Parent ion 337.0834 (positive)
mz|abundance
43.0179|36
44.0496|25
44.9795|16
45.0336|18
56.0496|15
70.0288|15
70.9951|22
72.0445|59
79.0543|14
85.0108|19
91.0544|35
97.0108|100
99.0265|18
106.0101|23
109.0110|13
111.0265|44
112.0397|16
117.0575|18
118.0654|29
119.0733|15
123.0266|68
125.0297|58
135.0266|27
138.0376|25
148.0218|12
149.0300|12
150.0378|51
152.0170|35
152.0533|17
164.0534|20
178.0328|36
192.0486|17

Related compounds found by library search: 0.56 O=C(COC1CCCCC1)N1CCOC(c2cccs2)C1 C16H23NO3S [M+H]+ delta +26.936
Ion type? [M+H]+
State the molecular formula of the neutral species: C13H15F3N2O3S
2D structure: O=C(CC(=O)N1CCOC(c2cccs2)C1)NCC(F)(F)F
Instrument: Orbitrap ID-X
CE: NCE 60
